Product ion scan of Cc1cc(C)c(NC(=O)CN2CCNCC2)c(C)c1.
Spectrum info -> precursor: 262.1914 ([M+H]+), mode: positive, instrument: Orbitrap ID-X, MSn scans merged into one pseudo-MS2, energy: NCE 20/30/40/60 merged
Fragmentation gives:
strong (>30%): 99.0914 262.1916
medium (5-30%): 44.0494 56.0494 70.0649
weak (<5%): 42.0339 84.0680
